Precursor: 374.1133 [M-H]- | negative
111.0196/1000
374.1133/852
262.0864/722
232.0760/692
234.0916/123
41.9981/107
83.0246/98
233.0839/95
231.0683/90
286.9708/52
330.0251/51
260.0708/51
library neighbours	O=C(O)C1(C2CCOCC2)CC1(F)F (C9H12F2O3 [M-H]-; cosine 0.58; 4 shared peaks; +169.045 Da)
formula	C21H17N3O4
class	Indoles and derivatives / Pyridoindoles
smiles	c1c(C2c3[nH]c4ccccc4c3CC3C(=O)NCC(=O)N32)ccc2c1OCO2
name	Nortadalafil
instrument	Orbitrap ID-X
collision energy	merged NCE 20/30/60
